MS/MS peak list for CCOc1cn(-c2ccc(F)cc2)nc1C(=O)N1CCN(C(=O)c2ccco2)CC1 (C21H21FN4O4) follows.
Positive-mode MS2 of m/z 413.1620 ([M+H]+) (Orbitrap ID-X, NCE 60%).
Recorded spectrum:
30-100%: 215.061 [C12H8FN2O+] 122.040 205.041 [C10H6FN2O2+]
5-30%: 205.077 [C11H10FN2O+] 223.051 178.066 233.072 [C12H10FN2O2+] 56.049 [C3H6N+] 110.040 177.082 [C10H10FN2+] 150.071 124.055
0-5%: 84.044 [C4H6NO+] 123.035 111.048 160.055 176.074 [C10H9FN2+] 148.055 54.034 [C3H4N+] 135.048
